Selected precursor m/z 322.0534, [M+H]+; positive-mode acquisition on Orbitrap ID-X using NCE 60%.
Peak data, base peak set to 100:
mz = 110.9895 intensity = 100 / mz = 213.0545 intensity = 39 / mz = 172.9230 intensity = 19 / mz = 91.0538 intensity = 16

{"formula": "C18H11NO3S", "fragments": "110.9895 C5H3OS+", "groups": "amide; benzene ring; thiophene", "smiles": "N(C(=O)c1cccs1)c1ccc2c(=O)c3ccccc3oc2c1"}
